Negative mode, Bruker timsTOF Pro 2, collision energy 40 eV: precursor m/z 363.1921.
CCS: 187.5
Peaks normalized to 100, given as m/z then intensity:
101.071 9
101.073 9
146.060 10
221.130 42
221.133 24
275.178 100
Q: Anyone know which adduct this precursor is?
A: [M+HCOO]-
Q: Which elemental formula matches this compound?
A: C18H26N2O3
Q: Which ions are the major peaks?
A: 275.178 C16H23N2O2-; 221.130 C12H17N2O2-; 146.060 C9H8NO-
Q: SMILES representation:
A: CC(=O)NC(C)(C)C(=O)NCc1ccc(C)cc1OCC1CC1
